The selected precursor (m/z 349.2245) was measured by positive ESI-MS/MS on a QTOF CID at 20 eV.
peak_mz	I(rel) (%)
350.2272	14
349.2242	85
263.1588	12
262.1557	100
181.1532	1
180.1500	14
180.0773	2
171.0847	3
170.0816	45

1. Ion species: [M+H]+
2. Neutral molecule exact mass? 348.2161
3. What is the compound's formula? C18H28N4O3
4. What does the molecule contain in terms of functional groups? amide; morpholine; pyrazole
5. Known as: N-(3-cyclohexyl-1-methyl-1H-pyrazol-5-yl)-4-(morpholin-4-yl)-4-oxobutanamide
6. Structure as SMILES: Cn1nc(C2CCCCC2)cc1NC(=O)CCC(=O)N1CCOCC1
